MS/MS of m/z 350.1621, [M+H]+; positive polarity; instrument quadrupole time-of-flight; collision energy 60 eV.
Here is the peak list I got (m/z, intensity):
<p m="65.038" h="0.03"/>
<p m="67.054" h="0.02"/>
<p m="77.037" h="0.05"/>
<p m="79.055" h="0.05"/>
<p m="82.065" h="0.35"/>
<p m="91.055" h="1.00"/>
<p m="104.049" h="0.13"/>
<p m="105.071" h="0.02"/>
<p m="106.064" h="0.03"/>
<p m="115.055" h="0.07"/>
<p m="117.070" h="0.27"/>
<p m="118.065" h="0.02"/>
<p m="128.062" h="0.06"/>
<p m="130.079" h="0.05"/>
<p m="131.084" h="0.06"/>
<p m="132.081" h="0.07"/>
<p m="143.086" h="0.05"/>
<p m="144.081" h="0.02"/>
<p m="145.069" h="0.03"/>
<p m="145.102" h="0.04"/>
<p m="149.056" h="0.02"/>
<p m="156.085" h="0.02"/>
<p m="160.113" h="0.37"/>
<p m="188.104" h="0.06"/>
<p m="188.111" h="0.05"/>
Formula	C19H19N5O2
Diagnostic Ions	91.055 = benzyl/tropylium; 77.037 = phenyl
Smiles	C1CCC(=O)N(C(C(=O)Nc2ccnc3ccnn23)c2ccccc2)C1
Name	2-(2-oxopiperidin-1-yl)-2-phenyl-N-{pyrazolo[1,5-a]pyrimidin-7-yl}acetamide
